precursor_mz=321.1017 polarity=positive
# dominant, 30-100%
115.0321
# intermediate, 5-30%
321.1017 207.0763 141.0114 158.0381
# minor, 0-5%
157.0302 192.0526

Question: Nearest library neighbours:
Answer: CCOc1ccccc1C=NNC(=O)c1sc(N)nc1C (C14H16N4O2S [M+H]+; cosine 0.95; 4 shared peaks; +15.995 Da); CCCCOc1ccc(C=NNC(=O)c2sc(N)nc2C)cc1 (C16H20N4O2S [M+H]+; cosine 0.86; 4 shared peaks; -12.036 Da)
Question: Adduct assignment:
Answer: [M+H]+
Question: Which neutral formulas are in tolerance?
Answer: C14H16N4O3S (+0.4 ppm), C12H10F2N8O (-0.4 ppm), C12H18F2N4S2 (+1.0 ppm), C14H14ClFN6 (-2.6 ppm), C12H23Cl2FO4 (-4.1 ppm); 38 CHNOPSFCl formulas within 5 ppm
Question: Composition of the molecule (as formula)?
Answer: C14H16N4O3S
Question: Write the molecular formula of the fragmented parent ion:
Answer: C14H17N4O3S+
Question: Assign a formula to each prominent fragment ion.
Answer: 207.0763 C10H11N2O3+, 158.0381 C5H8N3OS+, 157.0302 C5H7N3OS+, 141.0114 C5H5N2OS+, 115.0321 C4H7N2S+
Question: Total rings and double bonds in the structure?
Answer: 9
Question: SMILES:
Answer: COc1cccc(C=NNC(=O)c2sc(N)nc2C)c1OC
Question: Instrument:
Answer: Orbitrap ID-X
Question: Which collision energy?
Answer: NCE 30
